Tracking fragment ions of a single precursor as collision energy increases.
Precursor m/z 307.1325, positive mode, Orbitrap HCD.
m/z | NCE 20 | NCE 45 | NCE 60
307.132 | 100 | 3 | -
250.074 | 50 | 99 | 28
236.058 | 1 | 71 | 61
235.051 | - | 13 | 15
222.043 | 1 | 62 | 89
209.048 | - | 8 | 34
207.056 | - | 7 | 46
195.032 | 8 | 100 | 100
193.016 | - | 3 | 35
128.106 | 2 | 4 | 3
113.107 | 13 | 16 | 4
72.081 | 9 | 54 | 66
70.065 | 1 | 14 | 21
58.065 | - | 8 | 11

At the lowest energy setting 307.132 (C15H20ClN4O+) is the base peak; at the highest, 195.032 (C9H8ClN2O+) is.
adduct: [M+H]+
fragments: 250.074 C12H13ClN3O+; 236.058 C11H11ClN3O+; 235.051 C11H10ClN3O+; 222.043 C10H9ClN3O+; 195.032 C9H8ClN2O+; 193.016 C9H6ClN2O+; 113.107 C6H13N2+; 72.081 C4H10N+
formula: C15H19ClN4O
smiles: COc1cc2ncnc(N3CCCN(C)CC3)c2cc1Cl
